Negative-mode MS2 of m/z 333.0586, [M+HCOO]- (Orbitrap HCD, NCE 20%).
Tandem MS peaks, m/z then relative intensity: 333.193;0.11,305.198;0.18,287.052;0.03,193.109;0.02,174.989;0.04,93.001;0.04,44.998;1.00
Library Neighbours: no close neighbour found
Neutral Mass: 288.0602
Candidate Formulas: C11H16N2O3S2 (+0.6 ppm), C11H8N6O4 (-1.1 ppm), C8H12ClF3N4O2 (+1.1 ppm), C9H18FO5PS (+2.6 ppm); 25 CHNOPSFCl formulas within 5 ppm
Formula: C11H16N2O3S2
Fragments: 174.989 C6H7O2S2-; 93.001 C2H5O2S-
